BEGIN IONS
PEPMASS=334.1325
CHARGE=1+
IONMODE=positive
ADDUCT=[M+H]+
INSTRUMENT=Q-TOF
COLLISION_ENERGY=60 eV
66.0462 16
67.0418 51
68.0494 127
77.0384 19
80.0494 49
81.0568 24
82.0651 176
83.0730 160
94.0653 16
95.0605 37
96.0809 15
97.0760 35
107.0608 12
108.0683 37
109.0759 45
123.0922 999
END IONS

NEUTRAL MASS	333.1244
PRECURSOR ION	C17H21ClN3O2+
FRAGMENTS	123.0922 C7H11N2+; 83.0730 C5H9N+; 82.0651 C5H8N+
FORMULA	C17H20ClN3O2
RDBE	9
GROUPS	amide, benzene ring, pyrazole, aryl chloride
NAME	1-[3-(2-chlorophenoxy)azetidin-1-yl]-2-(3,5-dimethyl-1H-pyrazol-4-yl)propan-1-one
SMILES	c1(Cl)ccccc1OC1CN(C(=O)C(C)c2c(C)n[nH]c2C)C1
